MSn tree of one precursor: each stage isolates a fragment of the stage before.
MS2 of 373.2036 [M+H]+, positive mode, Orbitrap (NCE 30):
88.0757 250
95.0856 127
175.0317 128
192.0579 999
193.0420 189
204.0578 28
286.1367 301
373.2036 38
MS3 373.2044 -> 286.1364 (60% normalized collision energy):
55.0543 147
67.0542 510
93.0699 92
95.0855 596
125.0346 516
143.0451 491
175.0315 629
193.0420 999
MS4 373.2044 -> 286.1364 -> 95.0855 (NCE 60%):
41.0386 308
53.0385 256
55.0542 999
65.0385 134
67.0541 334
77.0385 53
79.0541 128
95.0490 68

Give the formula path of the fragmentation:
C17H27F2N4O3+ -(C4H9NO)-> C13H18F2N3O2+ -(C6H7F2N3O2)-> C7H11+
1. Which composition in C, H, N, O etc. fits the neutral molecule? C17H26F2N4O3
2. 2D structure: Cn1nc(C(=O)NCC2(N3CCOCC3)CCCCC2)cc1OC(F)F
